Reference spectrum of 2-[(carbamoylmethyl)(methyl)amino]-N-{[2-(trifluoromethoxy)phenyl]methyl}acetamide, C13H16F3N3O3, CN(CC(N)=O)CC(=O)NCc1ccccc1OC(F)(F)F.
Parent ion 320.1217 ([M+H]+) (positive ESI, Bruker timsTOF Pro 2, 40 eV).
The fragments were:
204.064 25 C9H9F3NO+
175.037 100 C8H6F3O+
155.031 10
109.045 33
101.071 10 C4H9N2O+
CCS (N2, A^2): 169.5
